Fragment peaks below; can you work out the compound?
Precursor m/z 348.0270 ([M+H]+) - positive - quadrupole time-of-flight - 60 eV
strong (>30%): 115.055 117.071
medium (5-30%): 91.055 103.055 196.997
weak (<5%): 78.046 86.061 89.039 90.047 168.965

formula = C13H18BrNO3S
groups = sulfonamide; benzene ring; morpholine; aryl bromide
smiles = Cc1cc(C)c(S(=O)(=O)N2CCOCC2)c(C)c1Br
